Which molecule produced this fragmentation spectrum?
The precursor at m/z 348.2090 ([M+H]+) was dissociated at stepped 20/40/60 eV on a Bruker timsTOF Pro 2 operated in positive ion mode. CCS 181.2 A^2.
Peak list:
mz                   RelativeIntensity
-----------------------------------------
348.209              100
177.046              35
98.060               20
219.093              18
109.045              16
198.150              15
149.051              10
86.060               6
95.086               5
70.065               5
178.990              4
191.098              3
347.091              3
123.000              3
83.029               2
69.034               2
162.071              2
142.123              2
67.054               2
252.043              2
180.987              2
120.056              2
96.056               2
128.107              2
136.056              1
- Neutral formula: C19H26FN3O2
- Structure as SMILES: Cc1ccc(-c2noc(CCCN3CCCC(CO)CC3)n2)cc1F
